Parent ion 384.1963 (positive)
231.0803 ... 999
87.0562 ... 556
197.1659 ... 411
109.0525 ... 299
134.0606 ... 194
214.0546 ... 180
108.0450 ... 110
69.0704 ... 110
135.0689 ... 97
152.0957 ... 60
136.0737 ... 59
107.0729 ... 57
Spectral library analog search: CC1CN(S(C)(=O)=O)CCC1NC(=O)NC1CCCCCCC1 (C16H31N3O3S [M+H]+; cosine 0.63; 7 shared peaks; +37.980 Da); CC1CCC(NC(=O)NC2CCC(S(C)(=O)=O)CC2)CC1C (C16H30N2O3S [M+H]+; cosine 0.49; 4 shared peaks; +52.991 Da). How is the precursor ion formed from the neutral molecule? [M+H]+. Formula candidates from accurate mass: C18H29N3O4S (+3.0 ppm), C10H25F4N7O4 (-3.6 ppm), C18H26FN3O5 (+8.8 ppm); 63 CHNOPSFCl formulas within 10 ppm. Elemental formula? C18H29N3O4S. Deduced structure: CC1CCCC(NC(=O)NCCOc2ccc(NS(C)(=O)=O)cc2)CC1. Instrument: Bruker timsTOF Pro 2. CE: 40 eV. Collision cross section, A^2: 187.9.
